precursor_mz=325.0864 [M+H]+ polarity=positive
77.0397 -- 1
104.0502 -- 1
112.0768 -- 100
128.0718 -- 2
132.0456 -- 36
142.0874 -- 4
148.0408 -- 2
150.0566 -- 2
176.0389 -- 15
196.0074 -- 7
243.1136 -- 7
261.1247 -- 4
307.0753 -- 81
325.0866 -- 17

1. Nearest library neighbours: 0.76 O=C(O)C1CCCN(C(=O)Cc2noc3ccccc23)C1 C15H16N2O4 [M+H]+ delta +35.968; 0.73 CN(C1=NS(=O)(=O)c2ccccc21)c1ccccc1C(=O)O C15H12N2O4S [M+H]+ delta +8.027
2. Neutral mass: 324.0780
3. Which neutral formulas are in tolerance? C11H17FN2O6S (0.0 ppm), C15H12N6OS (-0.6 ppm), C14H16N2O5S (+3.5 ppm), C9H17ClN6O3S (+6.1 ppm), C11H12N6O6 (-8.4 ppm); 87 CHNOPSFCl formulas within 10 ppm
4. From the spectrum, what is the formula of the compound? C14H16N2O5S
5. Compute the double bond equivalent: 8
6. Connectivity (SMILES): o1nc(CS(=O)(=O)N2CC(C)C(C(=O)O)C2)c2ccccc12
7. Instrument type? Bruker timsTOF Pro 2
8. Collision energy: 20 eV
